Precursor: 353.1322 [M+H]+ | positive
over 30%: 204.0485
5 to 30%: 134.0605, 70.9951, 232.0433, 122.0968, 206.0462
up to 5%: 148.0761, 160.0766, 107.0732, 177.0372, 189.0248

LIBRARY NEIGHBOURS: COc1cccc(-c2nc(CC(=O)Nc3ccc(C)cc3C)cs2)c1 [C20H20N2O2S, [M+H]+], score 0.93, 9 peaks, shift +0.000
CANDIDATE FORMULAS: C20H20N2O2S (+1.1 ppm), C18H25O3PS (-3.6 ppm), C12H24F3O6P (-3.8 ppm); 89 CHNOPSFCl formulas within 10 ppm
FORMULA: C20H20N2O2S
FRAGMENTS: 232.0433 C12H10NO2S+, 204.0485 C11H10NOS+, 134.0605 C8H8NO+, 122.0968 C8H12N+
SMILES: n1c(CC(=O)Nc2cc(C)ccc2C)csc1-c1cccc(OC)c1
INSTRUMENT: Bruker timsTOF Pro 2
COLLISION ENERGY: 40 eV
CCS: 190.0
